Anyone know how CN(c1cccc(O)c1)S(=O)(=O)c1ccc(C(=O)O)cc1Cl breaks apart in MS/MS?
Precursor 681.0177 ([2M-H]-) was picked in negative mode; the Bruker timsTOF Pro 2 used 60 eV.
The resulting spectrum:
Dominant: 260.0391 [C13H10NO3S-] 196.0767
Intermediate: 174.9625 [C6H4ClO2S-] 240.0666
Minor: 340.0043 [C14H11ClNO5S-] 194.0612
Collision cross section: 228.5
